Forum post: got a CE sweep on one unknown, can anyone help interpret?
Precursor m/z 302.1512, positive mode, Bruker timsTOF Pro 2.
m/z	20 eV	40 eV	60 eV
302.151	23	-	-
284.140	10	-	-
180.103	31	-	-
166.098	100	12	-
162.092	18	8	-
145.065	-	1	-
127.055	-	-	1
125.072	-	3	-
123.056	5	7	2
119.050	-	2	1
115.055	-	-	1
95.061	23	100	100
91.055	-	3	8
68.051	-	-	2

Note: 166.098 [C8H12N3O+] is the top peak at low CE, replaced by 95.061 [C5H7N2+] once the energy is high.
adduct: [M+H]+
fragments: 180.103 C10H14NO2+; 166.098 C8H12N3O+; 162.092 C10H12NO+; 95.061 C5H7N2+
formula: C16H19N3O3
smiles: Cn1cc(CC(=O)N2CCOc3ccccc3C2CO)cn1
name: 1-[5-(hydroxymethyl)-2,3,4,5-tetrahydro-1,4-benzoxazepin-4-yl]-2-(1-methyl-1H-pyrazol-4-yl)ethan-1-one
